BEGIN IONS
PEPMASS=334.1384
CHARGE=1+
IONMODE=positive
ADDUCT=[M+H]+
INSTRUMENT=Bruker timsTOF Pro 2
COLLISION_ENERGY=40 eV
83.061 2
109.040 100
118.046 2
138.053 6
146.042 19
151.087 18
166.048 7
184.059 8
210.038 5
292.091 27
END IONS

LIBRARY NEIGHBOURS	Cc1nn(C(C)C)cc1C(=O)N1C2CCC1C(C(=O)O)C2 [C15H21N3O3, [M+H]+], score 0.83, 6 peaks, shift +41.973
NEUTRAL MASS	333.1300
FORMULA	C14H18F3N3O3
FRAGMENTS	292.091 C11H13F3N3O3+; 184.059 C6H9F3NO2+; 109.040 C5H5N2O+
SMILES	FC(F)(F)C1(C(=O)O)CCN(C(=O)c2cnn(C(C)C)c2C)C1
